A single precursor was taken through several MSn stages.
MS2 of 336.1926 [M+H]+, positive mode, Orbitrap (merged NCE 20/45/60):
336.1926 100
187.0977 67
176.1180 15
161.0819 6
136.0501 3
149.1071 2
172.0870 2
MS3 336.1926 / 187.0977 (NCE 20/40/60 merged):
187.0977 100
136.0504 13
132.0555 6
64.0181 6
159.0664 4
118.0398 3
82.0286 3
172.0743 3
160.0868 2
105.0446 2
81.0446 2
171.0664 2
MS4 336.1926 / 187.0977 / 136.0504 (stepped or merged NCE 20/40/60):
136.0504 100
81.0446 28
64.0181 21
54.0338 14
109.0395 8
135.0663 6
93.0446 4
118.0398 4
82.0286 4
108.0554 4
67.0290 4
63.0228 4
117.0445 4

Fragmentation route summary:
C18H22N7+, minus C8H11N3 gives C10H11N4+
1. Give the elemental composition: C18H21N7
2. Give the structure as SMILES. Cc1nc(C2CC2)cc(N2CCN(c3nccn4nccc34)CC2)n1
